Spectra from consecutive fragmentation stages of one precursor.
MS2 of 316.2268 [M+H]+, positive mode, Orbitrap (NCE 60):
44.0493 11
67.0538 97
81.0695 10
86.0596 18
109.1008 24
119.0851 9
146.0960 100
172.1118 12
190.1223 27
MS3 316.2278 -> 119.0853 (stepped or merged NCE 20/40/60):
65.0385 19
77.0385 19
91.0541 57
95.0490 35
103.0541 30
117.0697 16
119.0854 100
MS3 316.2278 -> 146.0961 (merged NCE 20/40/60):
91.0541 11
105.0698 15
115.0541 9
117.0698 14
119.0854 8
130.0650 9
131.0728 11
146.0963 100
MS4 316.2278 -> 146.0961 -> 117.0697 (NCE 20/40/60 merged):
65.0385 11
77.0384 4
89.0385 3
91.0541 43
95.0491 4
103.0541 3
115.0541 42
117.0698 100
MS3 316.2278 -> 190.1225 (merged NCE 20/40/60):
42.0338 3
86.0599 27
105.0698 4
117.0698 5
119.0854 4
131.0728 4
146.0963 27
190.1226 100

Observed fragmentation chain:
C20H30NO2+ -(C11H19NO2)-> C9H11+
C20H30NO2+ -(C10H18O2)-> C10H12N+ -(CH3N)-> C9H9+
C20H30NO2+ -(C8H14O)-> C12H16NO+
What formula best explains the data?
C20H29NO2
Superclass/class:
Organoheterocyclic compounds / Tetrahydroisoquinolines
Putative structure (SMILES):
O(CC(O)CN1CCc2ccccc2C1)CC1CC2CCC1C2
